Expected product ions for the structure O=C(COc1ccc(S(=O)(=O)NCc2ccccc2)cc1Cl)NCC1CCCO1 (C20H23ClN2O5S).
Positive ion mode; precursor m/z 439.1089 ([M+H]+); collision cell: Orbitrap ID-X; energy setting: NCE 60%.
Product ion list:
[
43.018=5 = C2H3O+,
55.054=4 = C4H7+,
57.070=10 = C4H9+,
65.038=5 = C5H5+,
67.054=21 = C5H7+,
85.065=18 = C5H9O+,
91.054=100 = C7H7+,
120.081=3
]
